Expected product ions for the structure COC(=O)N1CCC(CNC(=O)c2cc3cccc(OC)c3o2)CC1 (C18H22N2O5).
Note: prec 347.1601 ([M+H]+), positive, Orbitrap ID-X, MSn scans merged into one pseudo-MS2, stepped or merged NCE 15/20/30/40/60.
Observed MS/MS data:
mz,intensity,formula
63.023,2,C5H3+
65.038,3,C5H5+
76.031,2,
89.038,10,C7H5+
91.054,3,C7H7+
117.033,10,C8H5O+
119.049,17,C8H7O+
135.044,2,C8H7O2+
147.044,3,C9H7O2+
175.039,100,C10H7O3+
204.066,11,C11H10NO3+
315.134,52,C17H19N2O4+
347.160,10,C18H23N2O5+
